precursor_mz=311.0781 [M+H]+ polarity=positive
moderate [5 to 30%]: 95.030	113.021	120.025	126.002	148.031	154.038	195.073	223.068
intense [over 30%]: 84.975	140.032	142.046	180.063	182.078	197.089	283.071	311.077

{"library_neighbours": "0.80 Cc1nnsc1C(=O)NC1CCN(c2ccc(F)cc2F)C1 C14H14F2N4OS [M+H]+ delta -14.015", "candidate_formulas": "C12H11FN4O5 (-1.7 ppm), C13H12F2N4OS (+2.7 ppm), C10H10F4N4O3 (+6.2 ppm), C9H18ClF3N2O2S (-6.9 ppm), C10H16F2N4OS2 (-8.2 ppm); 64 CHNOPSFCl formulas within 10 ppm", "formula": "C13H12F2N4OS", "smiles": "O=C(NC1CCN(c2c(F)cccc2F)C1)c1csnn1", "instrument": "Bruker timsTOF Pro 2", "collision_energy": "20/40/60 eV combined", "ccs": "163.2"}
